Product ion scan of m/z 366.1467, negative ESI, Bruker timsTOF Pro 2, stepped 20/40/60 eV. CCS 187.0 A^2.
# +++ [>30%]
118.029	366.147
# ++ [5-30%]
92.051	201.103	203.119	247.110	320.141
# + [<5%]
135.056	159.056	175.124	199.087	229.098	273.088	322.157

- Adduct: [M-H]-
- Formulas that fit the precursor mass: C9H24ClF2N7O4 (-1.8 ppm), C20H21N3O4 (+2.1 ppm), C8H21F4N9OS (+3.8 ppm), C15H22ClN7O2 (+4.4 ppm), C10H22ClF4N7O (+8.0 ppm); 74 CHNOPSFCl formulas within 10 ppm
- Which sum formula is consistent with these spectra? C20H21N3O4
- Which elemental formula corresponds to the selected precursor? C20H20N3O4-
- Putative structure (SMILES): O=C(Cc1cccnc1)Nc1cccc(C(=O)N2CCCCC2C(=O)O)c1
